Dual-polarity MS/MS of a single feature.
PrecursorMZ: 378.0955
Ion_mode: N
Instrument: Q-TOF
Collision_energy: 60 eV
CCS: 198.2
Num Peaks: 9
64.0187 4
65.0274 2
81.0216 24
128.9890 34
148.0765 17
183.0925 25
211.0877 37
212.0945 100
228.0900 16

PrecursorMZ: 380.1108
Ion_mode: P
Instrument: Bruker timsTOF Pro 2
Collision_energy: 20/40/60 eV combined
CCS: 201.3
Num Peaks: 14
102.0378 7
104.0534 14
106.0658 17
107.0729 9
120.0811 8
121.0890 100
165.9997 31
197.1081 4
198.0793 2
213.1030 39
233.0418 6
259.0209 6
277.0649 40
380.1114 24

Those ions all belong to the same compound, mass 379.1028 from 378.0955 as [M-H]-; 379.1035 from 380.1108 as [M+H]+.
- From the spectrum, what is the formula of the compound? C17H21N3O3S2
- Fragment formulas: from the [M-H]- precursor, 212.0945 C13H12N2O-, 211.0877 C13H11N2O-, 183.0925 C12H11N2-, 148.0765 C9H10NO-, 128.9890 C4H3NO2S-
- What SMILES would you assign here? Cc1ccc(NC(=O)c2cc(S(=O)(=O)N3CCSCC3)c[nH]2)cc1C
